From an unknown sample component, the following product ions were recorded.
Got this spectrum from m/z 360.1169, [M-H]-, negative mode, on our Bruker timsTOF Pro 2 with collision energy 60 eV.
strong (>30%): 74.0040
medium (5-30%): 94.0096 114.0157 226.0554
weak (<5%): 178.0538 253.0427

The [M-H]- assignment implies a neutral mass of 360.1169 + 1.0073 = 361.1242 Da.
Mass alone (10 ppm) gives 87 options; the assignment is C18H17F2N3O3, error +1.0 ppm, RDBE 11.
Sub-formulas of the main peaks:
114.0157 C5H2F2N-, loss of C13H14N2O3
94.0096 C5HFN-, loss of C13H15FN2O3
74.0040 C5N-, loss of C13H16F2N2O3
Fragment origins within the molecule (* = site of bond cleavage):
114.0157 *c1ncc(F)cc1F
The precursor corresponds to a C18H17F2N3O3 species with structure Cc1ccc(NC(=O)c2ncc(F)cc2F)cc1C(=O)N1CCOCC1.
